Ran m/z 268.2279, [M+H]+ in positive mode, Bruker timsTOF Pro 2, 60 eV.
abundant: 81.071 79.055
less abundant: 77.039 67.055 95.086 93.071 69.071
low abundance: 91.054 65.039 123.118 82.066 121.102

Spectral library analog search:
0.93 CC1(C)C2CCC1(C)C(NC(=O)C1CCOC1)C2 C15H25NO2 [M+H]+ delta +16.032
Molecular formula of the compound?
C16H29NO2
Annotated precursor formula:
C16H30NO2+
What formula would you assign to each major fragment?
95.086 C7H11+, 81.071 C6H9+, 79.055 C6H7+, 77.039 C6H5+, 67.055 C5H7+
Identity:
rac-3-{[(1R,5S)-7,7-dimethylbicyclo[3.2.0]heptan-6-yl]amino}-2-(oxolan-3-yl)propan-1-ol
What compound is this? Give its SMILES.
CC1(C)C2CCCC2C1NCC(CO)C1CCOC1
